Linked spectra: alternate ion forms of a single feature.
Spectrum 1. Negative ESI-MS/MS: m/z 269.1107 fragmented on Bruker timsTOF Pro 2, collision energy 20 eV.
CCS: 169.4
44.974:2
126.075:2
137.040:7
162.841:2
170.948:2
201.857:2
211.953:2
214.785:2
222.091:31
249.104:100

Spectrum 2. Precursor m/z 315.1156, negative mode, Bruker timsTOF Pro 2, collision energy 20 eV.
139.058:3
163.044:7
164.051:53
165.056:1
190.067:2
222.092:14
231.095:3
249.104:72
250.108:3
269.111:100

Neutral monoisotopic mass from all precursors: 270.1180 from 269.1107 as [M-H]-; 270.1174 from 315.1156 as [M+HCOO]-.
What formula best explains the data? C13H16F2N2O2
Major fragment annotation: from the [M-H]- precursor, 249.104 C13H14FN2O2-
Any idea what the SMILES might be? CC(NC(=O)C1CC(O)CN1)c1ccc(F)cc1F
Name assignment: N-[1-(2,4-difluorophenyl)ethyl]-4-hydroxypyrrolidine-2-carboxamide
